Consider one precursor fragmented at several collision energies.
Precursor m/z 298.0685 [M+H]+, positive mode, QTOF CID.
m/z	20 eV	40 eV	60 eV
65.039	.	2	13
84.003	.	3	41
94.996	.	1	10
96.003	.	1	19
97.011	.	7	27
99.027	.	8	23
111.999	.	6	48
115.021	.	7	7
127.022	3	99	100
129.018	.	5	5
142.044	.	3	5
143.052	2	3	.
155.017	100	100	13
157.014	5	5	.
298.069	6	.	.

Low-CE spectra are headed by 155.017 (C7H7O2S+); high-CE spectra are headed by 127.022 (C6H7OS+).
- Can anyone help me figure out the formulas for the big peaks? 155.017 C7H7O2S+; 127.022 C6H7OS+; 99.027 C5H7S+; 97.011 C5H5S+; 96.003 C5H4S+; 94.996 C5H3S+; 84.003 C4H4S+
- Assigned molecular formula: C12H15N3O2S2
- What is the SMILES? CCn1c(C)nnc1SCc1ccc(C(=O)OC)s1
- Annotated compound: methyl 5-{[(4-ethyl-5-methyl-4H-1,2,4-triazol-3-yl)sulfanyl]methyl}thiophene-2-carboxylate
